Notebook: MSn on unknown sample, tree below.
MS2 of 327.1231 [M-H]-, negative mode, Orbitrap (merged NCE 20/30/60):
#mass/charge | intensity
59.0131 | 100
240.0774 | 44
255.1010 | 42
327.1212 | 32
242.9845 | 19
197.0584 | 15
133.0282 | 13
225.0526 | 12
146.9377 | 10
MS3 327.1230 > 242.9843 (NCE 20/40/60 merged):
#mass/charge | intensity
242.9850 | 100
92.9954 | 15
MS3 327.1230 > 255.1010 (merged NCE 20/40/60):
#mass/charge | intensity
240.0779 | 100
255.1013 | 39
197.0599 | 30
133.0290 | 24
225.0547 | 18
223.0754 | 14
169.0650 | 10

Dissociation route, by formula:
C19H19O5- -(C3H4O2)-> C16H15O3-
{"formula": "C19H20O5", "smiles": "COc1ccccc1C(=O)C(CCC(=O)O)c1ccccc1OC"}
